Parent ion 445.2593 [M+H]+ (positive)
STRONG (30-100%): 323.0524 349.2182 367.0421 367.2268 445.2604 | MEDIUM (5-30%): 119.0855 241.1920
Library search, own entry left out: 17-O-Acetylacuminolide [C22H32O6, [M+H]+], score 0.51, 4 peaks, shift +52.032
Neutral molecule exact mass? 444.2512
Neutral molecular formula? C26H36O6
Likely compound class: Lipids and lipid-like molecules > Steroids and steroid derivatives > Steroid lactones
From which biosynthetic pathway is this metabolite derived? Terpenoids; Steroids; Bufadienolides
Identify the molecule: Bufotalin
Deduced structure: C1CC(O)CC2CCC3C(CCC4(C)C(c5ccc(=O)oc5)C(OC(C)=O)CC34O)C12C
Instrument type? Orbitrap ID-X
Collision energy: NCE 20%
